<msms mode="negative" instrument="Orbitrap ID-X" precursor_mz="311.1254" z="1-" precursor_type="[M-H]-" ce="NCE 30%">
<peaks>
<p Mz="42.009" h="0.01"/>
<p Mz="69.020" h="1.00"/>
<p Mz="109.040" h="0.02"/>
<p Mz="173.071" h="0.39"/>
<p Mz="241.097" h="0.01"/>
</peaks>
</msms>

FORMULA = C15H16N6O2
PRECURSOR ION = C15H15N6O2-
SMILES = Cc1cc(=O)[nH]c2cc(NC(=O)CCCn3cnnn3)ccc12
